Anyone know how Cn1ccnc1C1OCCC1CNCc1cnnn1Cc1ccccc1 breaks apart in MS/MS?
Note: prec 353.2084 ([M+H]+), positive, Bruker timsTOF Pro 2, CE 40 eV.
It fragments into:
83.061  29; 91.055  100; 122.085  10; 123.092  14; 135.092  26; 143.073  10; 144.081  19; 151.087  68; 153.103  73; 165.103  28; 194.130  10
Ion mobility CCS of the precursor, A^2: 179.9
